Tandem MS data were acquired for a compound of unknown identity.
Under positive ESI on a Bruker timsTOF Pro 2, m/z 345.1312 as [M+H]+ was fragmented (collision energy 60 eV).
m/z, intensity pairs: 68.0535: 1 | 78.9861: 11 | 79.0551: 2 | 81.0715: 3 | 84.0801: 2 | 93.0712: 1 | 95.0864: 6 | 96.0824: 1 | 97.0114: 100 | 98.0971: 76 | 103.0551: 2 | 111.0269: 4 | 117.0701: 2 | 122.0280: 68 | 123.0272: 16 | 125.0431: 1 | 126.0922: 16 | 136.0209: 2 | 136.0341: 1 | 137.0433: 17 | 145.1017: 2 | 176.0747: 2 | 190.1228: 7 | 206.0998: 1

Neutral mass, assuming [M+H]+: 345.1312 - 1.0073 = 344.1239 Da.
Within 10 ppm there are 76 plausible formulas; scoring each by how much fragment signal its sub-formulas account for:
C15H22ClFN4S +0.4 ppm, 96%
C10H19F3N6O2S -0.9 ppm, 96%
C13H18F2N6OS +2.4 ppm, 96%
C15H24N2O3S2 +3.2 ppm, 100%
C13H21FN6S2 -4.0 ppm, 96%
m/z 78.9861 unexplained by C13H21FN6S2; explained by C15H24N2O3S2 as CH3O2S+.
Looks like C15H24N2O3S2 is the answer: fragments fit, +3.2 ppm, RDBE 5.
Given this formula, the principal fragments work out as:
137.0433 C8H9S+, loss of C7H16N2O3S
126.0922 C7H12NO+, loss of C8H13NO2S2
122.0280 C3H8NO2S+, loss of C12H17NOS
98.0971 C6H12N+, loss of C9H13NO3S2
97.0114 C5H5S+, loss of C10H20N2O3S
The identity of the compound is CN(CC(=O)N1CCCCCC1Cc1cccs1)S(C)(=O)=O, formula C15H24N2O3S2.
